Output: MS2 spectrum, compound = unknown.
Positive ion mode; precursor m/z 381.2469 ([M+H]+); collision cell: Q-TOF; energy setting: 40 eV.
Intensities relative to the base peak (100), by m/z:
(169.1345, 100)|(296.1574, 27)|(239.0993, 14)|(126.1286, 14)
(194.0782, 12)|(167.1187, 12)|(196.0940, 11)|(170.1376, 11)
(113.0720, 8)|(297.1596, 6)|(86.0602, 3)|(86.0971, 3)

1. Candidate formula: C20H30F2N4O
2. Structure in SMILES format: c1(F)ccc(N2CCC(CNC(=O)NCC(C)N3CCCCC3)C2)cc1F
